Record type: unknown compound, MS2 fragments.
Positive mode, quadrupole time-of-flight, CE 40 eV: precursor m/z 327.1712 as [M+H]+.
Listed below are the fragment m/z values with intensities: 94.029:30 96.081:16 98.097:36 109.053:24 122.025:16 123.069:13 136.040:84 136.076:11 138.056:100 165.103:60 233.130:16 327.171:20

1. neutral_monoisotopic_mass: 326.1630
2. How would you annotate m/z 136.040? C7H6NO2+
3. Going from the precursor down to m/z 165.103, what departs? C10H10O2
4. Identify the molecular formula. C19H22N2O3
5. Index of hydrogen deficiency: 10
6. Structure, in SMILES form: c1cc(=O)n(C)cc1C(=O)N1CCC(COc2ccccc2)CC1
